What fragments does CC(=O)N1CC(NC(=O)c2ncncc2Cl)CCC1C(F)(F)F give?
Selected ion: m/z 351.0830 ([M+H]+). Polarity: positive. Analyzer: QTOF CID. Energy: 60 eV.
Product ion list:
tall, > 30 % | 152.069 [C6H9F3N+] 85.046 98.021 [C2H3F3N+] 112.991
medium, 5–30 % | 83.011 [C2H2F3+] 104.028 105.052 [C5H7F2+] 133.067
